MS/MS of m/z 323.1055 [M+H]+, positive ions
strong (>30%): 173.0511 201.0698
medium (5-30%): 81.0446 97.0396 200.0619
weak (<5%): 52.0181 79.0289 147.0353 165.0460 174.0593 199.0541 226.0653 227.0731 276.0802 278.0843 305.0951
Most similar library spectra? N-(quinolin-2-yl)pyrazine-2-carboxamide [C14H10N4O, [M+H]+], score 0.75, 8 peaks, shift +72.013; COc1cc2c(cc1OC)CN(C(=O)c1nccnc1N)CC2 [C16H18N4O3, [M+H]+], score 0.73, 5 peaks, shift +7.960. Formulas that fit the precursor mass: C18H14F4O (+0.5 ppm), C16H11FN6O (+1.2 ppm), C11H21ClF2O6 (-3.9 ppm), C15H16ClFN4O (-4.5 ppm); 36 CHNOPSFCl formulas within 5 ppm. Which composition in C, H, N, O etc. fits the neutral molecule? C16H11FN6O. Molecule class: Diazanaphthalenes / Benzodiazines. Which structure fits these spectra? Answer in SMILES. O=C(NNc1nc2cc(F)ccc2n2cccc12)c1cnccn1. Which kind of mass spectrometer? Orbitrap ID-X. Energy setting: 60% (normalized).
